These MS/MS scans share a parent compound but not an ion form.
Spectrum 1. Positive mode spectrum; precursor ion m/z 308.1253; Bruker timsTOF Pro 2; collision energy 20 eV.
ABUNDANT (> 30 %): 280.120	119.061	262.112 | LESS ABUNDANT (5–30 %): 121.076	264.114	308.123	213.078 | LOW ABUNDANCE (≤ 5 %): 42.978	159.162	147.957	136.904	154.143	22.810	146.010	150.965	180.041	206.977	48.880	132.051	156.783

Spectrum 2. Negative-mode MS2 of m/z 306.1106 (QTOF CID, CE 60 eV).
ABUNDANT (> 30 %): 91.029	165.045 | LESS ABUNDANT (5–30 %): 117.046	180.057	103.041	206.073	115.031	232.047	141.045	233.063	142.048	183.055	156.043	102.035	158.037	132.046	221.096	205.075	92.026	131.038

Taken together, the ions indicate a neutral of 307.1180 from 308.1253 as [M+H]+, 307.1179 from 306.1106 as [M-H]-.
- What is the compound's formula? C15H13N7O
- Formula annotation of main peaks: from the [M+H]+ precursor, 121.076 C7H9N2+, 119.061 C7H7N2+
- Assigned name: 2-cyclopropyl-N-[3-(1H-1,2,3,4-tetrazol-5-yl)phenyl]pyrimidine-4-carboxamide
- Tentative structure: O=C(Nc1cccc(-c2nnn[nH]2)c1)c1ccnc(C2CC2)n1
